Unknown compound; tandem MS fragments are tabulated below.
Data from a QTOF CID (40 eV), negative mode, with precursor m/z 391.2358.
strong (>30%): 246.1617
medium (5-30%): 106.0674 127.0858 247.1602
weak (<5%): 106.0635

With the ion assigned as [M+HCOO]-, the free molecule has mass 391.2358 - 44.9982 = 346.2376.
18 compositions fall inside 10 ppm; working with C19H30N4O2 (+2.1 ppm; RDBE 7).
Fragment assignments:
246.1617 C14H20N3O-, loss of C6H11NO3
127.0858 C6H11N2O-, loss of C14H20N2O3
106.0674 C7H8N-, loss of C13H23N3O4
Final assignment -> N1-(2-methylpropyl)-N3-[2-(6-methylpyridin-3-yl)ethyl]piperidine-1,3-dicarboxamide, C19H30N4O2, Cc1ccc(CCNC(=O)C2CCCN(C(=O)NCC(C)C)C2)cn1
Can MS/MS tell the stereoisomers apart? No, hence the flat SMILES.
